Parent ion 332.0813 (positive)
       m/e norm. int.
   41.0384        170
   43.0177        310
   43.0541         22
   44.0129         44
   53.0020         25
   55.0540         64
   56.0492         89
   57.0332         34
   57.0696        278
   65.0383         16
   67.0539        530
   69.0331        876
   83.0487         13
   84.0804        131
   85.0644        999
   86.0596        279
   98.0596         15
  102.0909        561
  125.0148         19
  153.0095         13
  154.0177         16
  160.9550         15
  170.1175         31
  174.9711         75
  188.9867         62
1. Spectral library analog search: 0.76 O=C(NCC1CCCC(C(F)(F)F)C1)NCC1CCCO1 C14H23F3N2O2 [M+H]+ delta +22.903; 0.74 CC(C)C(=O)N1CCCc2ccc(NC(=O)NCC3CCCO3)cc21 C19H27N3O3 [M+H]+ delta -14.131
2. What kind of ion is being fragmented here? [M+H]+
3. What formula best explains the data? C15H19Cl2NO3
4. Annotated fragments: 102.0909 C5H12NO+; 86.0596 C4H8NO+; 85.0644 C5H9O+; 69.0331 C4H5O+; 67.0539 C5H7+; 57.0696 C4H9+; 43.0177 C2H3O+; 41.0384 C3H5+
5. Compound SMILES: O=C(CCCOc1ccc(Cl)cc1Cl)NCC1CCCO1
6. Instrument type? Orbitrap ID-X
7. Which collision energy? NCE 60
